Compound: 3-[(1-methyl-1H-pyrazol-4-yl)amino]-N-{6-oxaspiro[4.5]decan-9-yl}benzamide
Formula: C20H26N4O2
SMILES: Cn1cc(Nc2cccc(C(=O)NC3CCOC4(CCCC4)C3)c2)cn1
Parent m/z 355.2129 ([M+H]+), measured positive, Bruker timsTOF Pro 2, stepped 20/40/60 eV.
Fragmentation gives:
93.0705, 137 C7H9+ | 95.0861, 142 C7H11+ | 121.1016, 120 C9H13+ | 145.0765, 121 C9H9N2+ | 155.0608, 205 C10H7N2+ | 172.0872, 337 C10H10N3+ | 200.0823, 540 C11H10N3O+ | 217.1093, 1000 C11H13N4O+ | 218.1059, 147 C12H14N2O2+ | 243.1245, 131 C13H15N4O+ | 273.1352, 250 C14H17N4O2+ | 355.2133, 220 C20H27N4O2+
Collision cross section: 192.4
